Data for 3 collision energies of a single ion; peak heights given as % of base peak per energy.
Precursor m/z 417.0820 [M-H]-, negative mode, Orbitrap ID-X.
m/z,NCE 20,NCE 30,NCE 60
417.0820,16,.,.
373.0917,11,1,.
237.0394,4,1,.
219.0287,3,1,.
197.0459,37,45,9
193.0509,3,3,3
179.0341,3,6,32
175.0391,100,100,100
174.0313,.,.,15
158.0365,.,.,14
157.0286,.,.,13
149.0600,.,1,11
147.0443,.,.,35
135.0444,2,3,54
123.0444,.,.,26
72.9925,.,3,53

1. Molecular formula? C20H18O10
2. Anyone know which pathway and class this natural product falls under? Shikimates and Phenylpropanoids / Phenylpropanoids (C6-C3)
3. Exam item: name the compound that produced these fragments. Salvianolic acid D
4. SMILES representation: O=C(O)Cc1c(C=CC(=O)OC(Cc2ccc(O)c(O)c2)C(=O)O)ccc(O)c1O
5. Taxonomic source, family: Lamiaceae
